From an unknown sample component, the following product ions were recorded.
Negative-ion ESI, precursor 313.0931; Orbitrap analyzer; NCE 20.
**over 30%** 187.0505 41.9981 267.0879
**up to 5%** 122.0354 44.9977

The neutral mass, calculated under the [M+HCOO]- assumption, is 313.0931 - 44.9982 = 268.0949 Da.
12 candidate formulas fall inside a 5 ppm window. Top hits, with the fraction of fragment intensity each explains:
C9H13ClN8 -1.0 ppm, 100%
C7H17FN6S2 +3.3 ppm, 79%
C14H12N4O2 -4.2 ppm, 100%
C12H11F3N4 +4.9 ppm, 80%
Fragments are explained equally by C14H12N4O2 and C9H13ClN8; identified formula C14H12N4O2 (-4.2 ppm, RDBE 11).
What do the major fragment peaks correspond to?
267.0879 C14H11N4O2-, loss of formic acid from the adduct (CH2O2)
187.0505 C10H7N2O2-, loss of C5H6N2O2
122.0354 C5H4N3O-, loss of C10H9NO3
41.9981 CNO-, loss of C14H13N3O3; cyanate
Cleavage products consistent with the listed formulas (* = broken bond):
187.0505 *NC(=O)c1cc(-c2ccccc2)no1
122.0354 *C(=O)NCc1cnc[nH]1
Compound: O=C(NCc1cnc[nH]1)c1cc(-c2ccccc2)no1; Formula: C14H12N4O2
